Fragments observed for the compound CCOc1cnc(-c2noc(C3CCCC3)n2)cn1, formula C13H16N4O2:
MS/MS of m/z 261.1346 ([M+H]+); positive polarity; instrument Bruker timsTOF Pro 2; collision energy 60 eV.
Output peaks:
mz,intensity
67.055,68
68.014,61
69.070,999
82.040,35
92.025,145
95.025,71
119.037,41
137.046,51
CCS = 164.5
